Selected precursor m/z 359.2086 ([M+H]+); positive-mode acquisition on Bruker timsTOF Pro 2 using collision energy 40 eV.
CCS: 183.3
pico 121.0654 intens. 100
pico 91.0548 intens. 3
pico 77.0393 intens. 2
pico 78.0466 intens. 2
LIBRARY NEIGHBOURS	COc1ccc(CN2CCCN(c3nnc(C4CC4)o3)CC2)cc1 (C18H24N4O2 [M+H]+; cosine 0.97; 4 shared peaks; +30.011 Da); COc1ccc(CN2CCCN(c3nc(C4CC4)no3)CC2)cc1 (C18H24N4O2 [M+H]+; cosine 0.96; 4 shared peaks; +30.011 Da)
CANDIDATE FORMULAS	C19H26N4O3 (+2.3 ppm), C16H27F5N2O (-8.5 ppm), C24H26N2O (-8.9 ppm); 44 CHNOPSFCl formulas within 10 ppm
FORMULA	C19H26N4O3
DIAGNOSTIC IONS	121.0654 = methoxybenzyl; 91.0548 = benzyl/tropylium; 77.0393 = phenyl
GROUPS	alcohol, methoxy, tertiary amine, benzene ring
SMILES	COc1ccc(CN2CCCN(c3cncc(OCCO)n3)CC2)cc1
NAME	2-[(6-{4-[(4-methoxyphenyl)methyl]-1,4-diazepan-1-yl}pyrazin-2-yl)oxy]ethan-1-ol
